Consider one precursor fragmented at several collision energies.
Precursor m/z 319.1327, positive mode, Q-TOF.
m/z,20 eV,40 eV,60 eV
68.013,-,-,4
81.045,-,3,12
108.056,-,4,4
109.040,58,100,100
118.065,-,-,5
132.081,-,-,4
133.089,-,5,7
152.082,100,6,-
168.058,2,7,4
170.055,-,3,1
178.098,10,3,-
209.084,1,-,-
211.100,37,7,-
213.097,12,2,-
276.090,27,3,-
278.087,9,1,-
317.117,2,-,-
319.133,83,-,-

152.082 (C7H10N3O+) rules the low-energy spectrum, and 109.040 (C5H5N2O+) rules the high-energy one.
Q: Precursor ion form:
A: [M+H]+
Q: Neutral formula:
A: C16H19ClN4O
Q: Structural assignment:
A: c1(N2CCN(C(=O)c3nc[nH]c3C)CC2)cccc(Cl)c1C
